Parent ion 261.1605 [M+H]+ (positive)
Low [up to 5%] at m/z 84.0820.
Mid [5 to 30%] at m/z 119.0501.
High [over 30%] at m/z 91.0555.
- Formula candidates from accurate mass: C8H20N8S (+0.2 ppm), C12H21FN2O3 (-1.5 ppm), C15H20N2O2 (+2.9 ppm), C14H25ClO2 (-4.2 ppm); 8 CHNOPSFCl formulas within 10 ppm
- Neutral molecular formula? C15H20N2O2
- Substructure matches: amide, secondary amine, benzene ring, pyrrolidine
- Putative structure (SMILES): CNCC1CCN(C(=O)C2COc3ccccc32)C1
- Instrument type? Bruker timsTOF Pro 2
- Energy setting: 60 eV
